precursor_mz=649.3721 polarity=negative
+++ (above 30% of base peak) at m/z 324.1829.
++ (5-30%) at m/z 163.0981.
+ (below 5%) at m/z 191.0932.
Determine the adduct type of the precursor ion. [2M-H]-. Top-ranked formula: C18H23N5O. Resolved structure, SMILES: CC1Cc2ccccc2N1C(=O)CN1CCC(c2nnc[nH]2)CC1. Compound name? 1-(2-methyl-2,3-dihydro-1H-indol-1-yl)-2-[4-(4H-1,2,4-triazol-3-yl)piperidin-1-yl]ethan-1-one. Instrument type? Bruker timsTOF Pro 2. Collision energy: 40 eV. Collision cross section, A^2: 254.0.
